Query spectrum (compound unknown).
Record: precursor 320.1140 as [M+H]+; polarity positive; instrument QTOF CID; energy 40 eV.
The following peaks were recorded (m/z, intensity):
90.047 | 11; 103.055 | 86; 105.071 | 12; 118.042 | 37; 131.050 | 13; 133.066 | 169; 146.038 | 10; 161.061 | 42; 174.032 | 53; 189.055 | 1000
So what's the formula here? C16H17NO6
Structural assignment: COc1cccc2c(C)c(C(=O)N3CCOCC3C(=O)O)oc12
